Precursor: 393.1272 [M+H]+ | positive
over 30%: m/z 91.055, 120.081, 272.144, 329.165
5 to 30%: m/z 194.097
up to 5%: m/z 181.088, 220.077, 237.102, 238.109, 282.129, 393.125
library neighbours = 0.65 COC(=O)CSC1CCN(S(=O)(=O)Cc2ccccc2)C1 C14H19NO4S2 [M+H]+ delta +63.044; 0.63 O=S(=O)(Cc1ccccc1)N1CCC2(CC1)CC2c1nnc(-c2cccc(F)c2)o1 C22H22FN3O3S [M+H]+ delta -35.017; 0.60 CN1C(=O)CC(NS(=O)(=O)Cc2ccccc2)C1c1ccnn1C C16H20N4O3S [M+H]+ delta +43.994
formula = C22H20N2O3S
fragments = 194.097 C14H12N+; 120.081 C8H10N+; 91.055 C7H7+
groups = amide; sulfonamide; benzene ring
smiles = O=C(CNS(=O)(=O)Cc1ccccc1)Nc1ccc2c(c1)Cc1ccccc1-2
name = N-(9H-fluoren-2-yl)-2-(phenylmethanesulfonamido)acetamide
instrument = Bruker timsTOF Pro 2
collision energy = 20 eV
ccs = 199.0
